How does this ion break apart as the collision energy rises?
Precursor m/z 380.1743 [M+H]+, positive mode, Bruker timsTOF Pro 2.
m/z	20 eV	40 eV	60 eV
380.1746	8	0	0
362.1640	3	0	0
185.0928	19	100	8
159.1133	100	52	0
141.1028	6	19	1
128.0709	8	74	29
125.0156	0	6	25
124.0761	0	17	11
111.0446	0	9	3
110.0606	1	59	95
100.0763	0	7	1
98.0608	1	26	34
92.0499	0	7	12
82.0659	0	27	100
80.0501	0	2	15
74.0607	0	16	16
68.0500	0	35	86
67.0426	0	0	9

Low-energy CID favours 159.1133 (C7H15N2O2+), whereas high-energy CID favours 82.0659 (C5H8N+).
FORMULA	C19H26ClN3O3
SMILES	CNC(=O)CC1CN(C(=O)NCC2CC(c3ccc(Cl)cc3)C2)CC1O
